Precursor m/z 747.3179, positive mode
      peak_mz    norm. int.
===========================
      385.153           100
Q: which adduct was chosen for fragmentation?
[2M+Na]+
Formula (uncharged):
C22H22N2O3
Fragment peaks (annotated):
385.153 C22H22N2NaO3+
Instrument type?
Bruker timsTOF Pro 2
Which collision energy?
40 eV
Collision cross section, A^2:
257.9
